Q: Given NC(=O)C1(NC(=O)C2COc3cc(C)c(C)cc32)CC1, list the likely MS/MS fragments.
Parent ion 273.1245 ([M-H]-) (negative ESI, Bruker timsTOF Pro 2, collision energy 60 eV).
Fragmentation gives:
95.0502	8
119.0502	15
121.0677	10
132.0560	8
145.0657	100
146.0742	10
147.0811	78
171.0700	12
CCS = 178.6
